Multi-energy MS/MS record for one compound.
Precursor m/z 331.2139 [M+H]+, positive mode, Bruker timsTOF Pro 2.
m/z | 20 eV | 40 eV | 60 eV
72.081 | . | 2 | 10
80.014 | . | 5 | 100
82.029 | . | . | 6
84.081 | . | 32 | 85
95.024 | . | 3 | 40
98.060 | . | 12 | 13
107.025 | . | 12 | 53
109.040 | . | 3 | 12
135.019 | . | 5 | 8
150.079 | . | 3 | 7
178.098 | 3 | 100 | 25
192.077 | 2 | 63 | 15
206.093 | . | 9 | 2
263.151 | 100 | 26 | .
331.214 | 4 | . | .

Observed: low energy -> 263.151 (C13H19N4O2+) base peak; high energy -> 80.014 (C4H2NO+) base peak.
FRAGMENTS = 263.151 C13H19N4O2+, 192.077 C9H10N3O2+, 178.098 C9H12N3O+, 109.040 C5H5N2O+, 107.025 C5H3N2O+, 98.060 C5H8NO+, 95.024 C4H3N2O+, 84.081 C5H10N+
FORMULA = C18H26N4O2
SMILES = c1c(C(=O)N2CCCC2)cnn1CC(=O)N(C1CC1)C(C)C1CC1
NAME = N-cyclopropyl-N-(1-cyclopropylethyl)-2-[4-(pyrrolidine-1-carbonyl)-1H-pyrazol-1-yl]acetamide
